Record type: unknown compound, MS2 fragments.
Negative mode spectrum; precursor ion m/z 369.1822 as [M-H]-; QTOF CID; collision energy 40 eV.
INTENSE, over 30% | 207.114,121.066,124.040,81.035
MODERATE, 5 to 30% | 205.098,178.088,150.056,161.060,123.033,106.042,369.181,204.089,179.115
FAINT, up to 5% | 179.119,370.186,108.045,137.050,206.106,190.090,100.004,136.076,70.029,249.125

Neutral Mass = 370.1893
Precursor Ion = C21H25N2O4-
Formula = C21H26N2O4
Groups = amide; benzene ring; piperidine; furan
Smiles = c1coc(C)c1C(=O)NC1CCN(C(=O)COc2ccccc2CC)CC1
